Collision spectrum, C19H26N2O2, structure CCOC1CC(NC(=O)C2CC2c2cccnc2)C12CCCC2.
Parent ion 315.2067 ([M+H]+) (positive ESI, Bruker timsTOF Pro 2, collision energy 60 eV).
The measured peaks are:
strong (>30%): 118.065
medium (5-30%): 79.054 91.054 117.058 146.060
weak (<5%): 77.039 81.070 128.049
Ion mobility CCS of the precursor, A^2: 192.8
